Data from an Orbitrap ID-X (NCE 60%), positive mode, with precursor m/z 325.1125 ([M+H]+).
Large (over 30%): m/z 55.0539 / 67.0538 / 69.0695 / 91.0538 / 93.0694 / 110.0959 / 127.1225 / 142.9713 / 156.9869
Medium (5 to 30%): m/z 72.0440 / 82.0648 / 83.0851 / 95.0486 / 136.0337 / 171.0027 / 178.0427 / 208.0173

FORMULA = C16H21ClN2OS
SMILES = O=C(CCSc1ccc(Cl)cc1)NN=C1CCCCCC1
